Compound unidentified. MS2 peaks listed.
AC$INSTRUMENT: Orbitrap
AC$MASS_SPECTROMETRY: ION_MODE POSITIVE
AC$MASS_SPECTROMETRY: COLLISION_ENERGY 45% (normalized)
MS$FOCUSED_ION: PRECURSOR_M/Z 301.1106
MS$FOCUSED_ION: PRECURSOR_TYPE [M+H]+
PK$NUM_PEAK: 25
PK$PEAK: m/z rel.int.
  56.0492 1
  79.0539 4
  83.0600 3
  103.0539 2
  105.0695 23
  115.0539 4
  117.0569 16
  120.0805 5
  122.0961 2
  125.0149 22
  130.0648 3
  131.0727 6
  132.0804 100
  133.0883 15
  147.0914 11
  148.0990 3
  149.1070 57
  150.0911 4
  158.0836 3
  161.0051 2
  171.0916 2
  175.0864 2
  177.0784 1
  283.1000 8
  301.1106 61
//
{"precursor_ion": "C17H18ClN2O+", "formula": "C17H17ClN2O", "groups": "amide; benzene ring; pyridine; aryl chloride", "smiles": "C(=O)(Cc1ccc(Cl)cc1)NCc1cncc(C2CC2)c1"}
